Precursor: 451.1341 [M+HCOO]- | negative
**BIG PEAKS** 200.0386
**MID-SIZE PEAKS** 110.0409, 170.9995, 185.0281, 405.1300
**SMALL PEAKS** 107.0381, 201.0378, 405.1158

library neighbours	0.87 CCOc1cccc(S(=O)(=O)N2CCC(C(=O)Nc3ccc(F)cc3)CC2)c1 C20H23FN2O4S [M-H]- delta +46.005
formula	C20H23FN2O4S
fragments	405.1300 C20H22FN2O4S-, 200.0386 C8H10NO3S-, 185.0281 C8H9O3S-
neutral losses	CH2O2 (formic acid from the adduct) to 405.1300
smiles	CCOc1ccc(S(=O)(=O)N2CCC(C(=O)Nc3ccc(F)cc3)CC2)cc1
instrument	Bruker timsTOF Pro 2
collision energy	40 eV
ccs	281.2
